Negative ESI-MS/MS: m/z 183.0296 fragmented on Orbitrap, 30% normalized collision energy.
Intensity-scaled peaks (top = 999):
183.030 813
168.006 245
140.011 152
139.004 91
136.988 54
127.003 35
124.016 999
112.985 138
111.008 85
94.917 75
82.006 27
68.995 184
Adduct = [M-H]-
Neutral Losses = CH3 (a methyl radical) to 168.006
Formula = C8H8O5
Groups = ester, phenol, methoxy, benzene ring
Smiles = COC(=O)c1cc(O)c(O)c(O)c1
Name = Methyl gallate
